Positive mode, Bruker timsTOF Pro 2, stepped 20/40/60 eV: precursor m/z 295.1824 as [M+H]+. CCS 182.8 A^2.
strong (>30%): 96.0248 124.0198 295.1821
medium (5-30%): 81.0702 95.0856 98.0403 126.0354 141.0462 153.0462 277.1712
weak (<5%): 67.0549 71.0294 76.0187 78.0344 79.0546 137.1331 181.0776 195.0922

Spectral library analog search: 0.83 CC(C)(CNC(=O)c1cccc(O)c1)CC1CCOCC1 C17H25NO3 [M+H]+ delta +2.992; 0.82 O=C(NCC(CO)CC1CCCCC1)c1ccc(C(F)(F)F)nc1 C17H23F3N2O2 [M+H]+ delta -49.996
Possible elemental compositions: C9H23FN8S (+0.3 ppm), C16H23FN2O2 (+2.6 ppm), C15H28ClFO2 (-3.6 ppm), C11H24ClFN6 (+5.5 ppm); 14 CHNOPSFCl formulas within 10 ppm
Composition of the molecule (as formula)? C16H23FN2O2
Fragment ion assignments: 126.0354 C6H5FNO+, 124.0198 C6H3FNO+, 98.0403 C5H5FN+, 96.0248 C5H3FN+, 81.0702 C6H9+
Enter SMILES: C1CCCC(CC(CO)CNC(=O)c2cncc(F)c2)C1
